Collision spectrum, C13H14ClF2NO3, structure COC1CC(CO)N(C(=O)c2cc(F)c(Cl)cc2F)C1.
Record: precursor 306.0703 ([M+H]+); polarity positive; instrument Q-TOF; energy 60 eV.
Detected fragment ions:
+++ (>30%):
146.9815,174.9801
++ (5-30%):
96.9845,112.0125
+ (<5%):
160.9977
